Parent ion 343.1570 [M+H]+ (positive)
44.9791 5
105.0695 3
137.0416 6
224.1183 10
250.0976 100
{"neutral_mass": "342.1499", "formula": "C20H23ClN2O", "smiles": "Cc1cc(C)c(N2CCN(C(=O)c3ccc(Cl)cc3)CC2)c(C)c1", "instrument": "Orbitrap ID-X", "collision_energy": "NCE 60%"}
